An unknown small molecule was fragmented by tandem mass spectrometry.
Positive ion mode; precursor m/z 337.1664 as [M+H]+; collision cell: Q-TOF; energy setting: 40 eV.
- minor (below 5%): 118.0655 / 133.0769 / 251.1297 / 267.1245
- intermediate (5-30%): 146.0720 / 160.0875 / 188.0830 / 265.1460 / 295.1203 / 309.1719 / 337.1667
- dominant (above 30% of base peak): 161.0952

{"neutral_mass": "336.1586", "precursor_ion": "C19H21N4O2+", "fragments": "309.1719 C18H21N4O+; 295.1203 C16H15N4O2+; 267.1245 C15H15N4O+; 265.1460 C16H17N4+; 188.0830 C10H10N3O+; 160.0875 C9H10N3+; 146.0720 C8H8N3+; 118.0655 C8H8N+", "neutral_losses": "CO (carbon monoxide) to 309.1719", "formula": "C19H20N4O2", "rdbe": "12", "groups": "amide, benzene ring, pyridine, pyrazole", "name": "2-methyl-4-{1,3,6-trimethyl-1H-pyrazolo[3,4-b]pyridine-4-carbonyl}-3,4-dihydro-2H-1,4-benzoxazine", "smiles": "Cc1cc(C(=O)N2CC(C)Oc3ccccc32)c2c(C)nn(C)c2n1"}
